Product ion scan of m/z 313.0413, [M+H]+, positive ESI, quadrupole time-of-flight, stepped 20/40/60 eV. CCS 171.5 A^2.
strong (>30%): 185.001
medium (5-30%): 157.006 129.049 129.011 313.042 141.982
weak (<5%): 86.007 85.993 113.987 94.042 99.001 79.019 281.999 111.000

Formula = C13H13ClN2O3S
Smiles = COc1cc(C(=O)N(C)Cc2nccs2)cc(Cl)c1O
